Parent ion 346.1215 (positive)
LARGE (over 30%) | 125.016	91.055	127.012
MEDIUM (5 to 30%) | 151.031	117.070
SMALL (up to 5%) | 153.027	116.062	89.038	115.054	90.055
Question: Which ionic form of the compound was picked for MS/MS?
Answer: [M+H]+
Question: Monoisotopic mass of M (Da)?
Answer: 345.1132
Question: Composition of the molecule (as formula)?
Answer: C19H20ClNO3
Question: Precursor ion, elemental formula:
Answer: C19H21ClNO3+
Question: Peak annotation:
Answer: 151.031 C9H8Cl+, 125.016 C7H6Cl+, 117.070 C9H9+, 91.055 C7H7+
Question: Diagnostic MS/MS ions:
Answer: 125.016 = chlorobenzyl, 91.055 = benzyl/tropylium
Question: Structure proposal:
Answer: CC(NC(=O)C(Cc1ccccc1)Cc1ccc(Cl)cc1)C(=O)O
Question: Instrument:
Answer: Bruker timsTOF Pro 2
Question: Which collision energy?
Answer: 40 eV
Question: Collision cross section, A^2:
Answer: 179.3
